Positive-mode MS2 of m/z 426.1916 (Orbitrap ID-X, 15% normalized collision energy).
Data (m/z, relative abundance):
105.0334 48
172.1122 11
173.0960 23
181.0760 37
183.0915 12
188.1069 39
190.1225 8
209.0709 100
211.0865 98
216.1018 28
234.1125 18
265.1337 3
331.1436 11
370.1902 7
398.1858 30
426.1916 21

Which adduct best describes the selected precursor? [M+H]+. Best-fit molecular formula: C25H23N5O2. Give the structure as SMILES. O=C(c1ccccc1)C1CCN(C(=O)c2nnn(-c3ccccc3)c2-n2cccc2)CC1.
